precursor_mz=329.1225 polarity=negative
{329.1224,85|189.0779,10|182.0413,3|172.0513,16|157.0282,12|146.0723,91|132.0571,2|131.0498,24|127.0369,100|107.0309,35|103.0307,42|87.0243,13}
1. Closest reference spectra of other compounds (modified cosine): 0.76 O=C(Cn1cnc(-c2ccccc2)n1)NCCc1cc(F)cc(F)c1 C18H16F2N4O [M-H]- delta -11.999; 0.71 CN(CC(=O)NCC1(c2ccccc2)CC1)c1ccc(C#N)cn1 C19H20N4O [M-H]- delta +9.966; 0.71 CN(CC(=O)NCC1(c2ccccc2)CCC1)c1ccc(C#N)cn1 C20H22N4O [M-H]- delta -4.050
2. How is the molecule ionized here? [M-H]-
3. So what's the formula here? C17H16F2N4O
4. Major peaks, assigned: 146.0723 C8H8N3-, 127.0369 C7H5F2-, 103.0307 C6H3N2-
5. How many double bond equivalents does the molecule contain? 11
6. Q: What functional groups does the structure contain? amide; nitrile; benzene ring; pyridine; aryl fluoride
7. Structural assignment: CN(CC(=O)NCCc1cc(F)cc(F)c1)c1ccc(C#N)cn1
8. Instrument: Bruker timsTOF Pro 2
9. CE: stepped 20/40/60 eV
10. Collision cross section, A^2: 177.7
